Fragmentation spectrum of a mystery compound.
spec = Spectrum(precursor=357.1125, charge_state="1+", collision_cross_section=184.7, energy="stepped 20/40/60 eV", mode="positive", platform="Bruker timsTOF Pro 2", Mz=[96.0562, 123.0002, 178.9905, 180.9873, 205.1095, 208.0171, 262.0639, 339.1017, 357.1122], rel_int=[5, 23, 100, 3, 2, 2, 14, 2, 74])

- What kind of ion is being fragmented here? [M+H]+
- Which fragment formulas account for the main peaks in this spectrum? 262.0639 C14H13ClNO2+, 178.9905 C9H4ClO2+, 123.0002 C7H4Cl+, 96.0562 C4H6N3+
- Molecular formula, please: C18H17ClN4O2
- Compute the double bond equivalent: 12
- Anyone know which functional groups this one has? amide, aniline nitrogen, benzene ring, piperidine, furan, aryl chloride
- SMILES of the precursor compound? O=C(c1cc2cc(Cl)ccc2o1)N1CCC(Nc2cccnn2)CC1
